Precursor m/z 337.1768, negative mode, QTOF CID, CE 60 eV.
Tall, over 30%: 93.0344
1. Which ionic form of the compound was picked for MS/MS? [M+HCOO]-
2. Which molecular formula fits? C16H24N2O3
3. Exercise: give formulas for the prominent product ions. 93.0344 C6H5O-
4. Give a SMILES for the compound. C(C)(NC(=O)NC1(C)CCOC1)C(C)Oc1ccccc1
5. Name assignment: 3-(3-methyloxolan-3-yl)-1-(3-phenoxybutan-2-yl)urea
